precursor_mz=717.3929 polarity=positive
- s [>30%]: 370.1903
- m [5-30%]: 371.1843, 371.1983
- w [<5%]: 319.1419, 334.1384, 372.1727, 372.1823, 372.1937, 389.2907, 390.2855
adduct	[2M+Na]+
formula	C19H26FN3O2
rdbe	8
smiles	CC(=O)N1CCC(C(=O)Nc2cc(F)ccc2N2CCCCC2)CC1
instrument	Bruker timsTOF Pro 2
collision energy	stepped 20/40/60 eV
ccs	262.0
